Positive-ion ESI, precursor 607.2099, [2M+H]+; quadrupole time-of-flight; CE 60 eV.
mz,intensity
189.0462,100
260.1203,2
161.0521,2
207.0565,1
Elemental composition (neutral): C15H14FN3O3
Structure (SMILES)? C1CCN(C(=O)c2ccc(-n3cccn3)c(F)c2)C1C(=O)O
